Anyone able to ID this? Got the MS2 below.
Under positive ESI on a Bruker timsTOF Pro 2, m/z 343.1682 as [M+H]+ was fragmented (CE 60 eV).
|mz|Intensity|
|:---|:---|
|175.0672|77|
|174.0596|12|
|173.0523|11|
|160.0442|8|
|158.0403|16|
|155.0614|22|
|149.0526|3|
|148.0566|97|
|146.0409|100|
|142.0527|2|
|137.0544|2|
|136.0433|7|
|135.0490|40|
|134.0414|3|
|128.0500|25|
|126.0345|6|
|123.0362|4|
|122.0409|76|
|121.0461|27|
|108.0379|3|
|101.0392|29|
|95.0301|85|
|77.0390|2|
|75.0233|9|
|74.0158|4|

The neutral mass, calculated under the [M+H]+ assumption, is 343.1682 - 1.0073 = 342.1609 Da.
Mass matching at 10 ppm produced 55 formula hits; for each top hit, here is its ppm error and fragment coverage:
C16H26N2O4S -1.2 ppm, 74%
C17H19FN6O +1.4 ppm, 100%
C14H20F2N6O2 -1.9 ppm, 92%
C15H24FN4O2P -3.4 ppm, 92%
Scoring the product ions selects C17H19FN6O (mass error +1.4 ppm, RDBE 11).
Product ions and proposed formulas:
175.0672 C10H8FN2+, loss of C7H12N4O
174.0596 C10H7FN2+, loss of C7H13N4O
173.0523 C10H6FN2+, loss of C7H14N4O
158.0403 C10H5FN+, loss of C7H15N5O
146.0409 C9H5FN+, loss of C8H15N5O
128.0500 C9H6N+, loss of C8H14FN5O
95.0301 C6H4F+, loss of C11H16N6O
Matched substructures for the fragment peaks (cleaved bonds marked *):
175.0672 *Cc1cnn(-c2ccc(F)cc2)c1
174.0596 *Cc1cnn(-c2ccc(F)cc2)c1
173.0523 *Cc1cnn(-c2ccc(F)cc2)c1
95.0301 *c1ccc(F)cc1
Output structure COC1CN(Cc2cnn(-c3ccc(F)cc3)c2)CC1c1c[nH]nn1, formula C17H19FN6O.
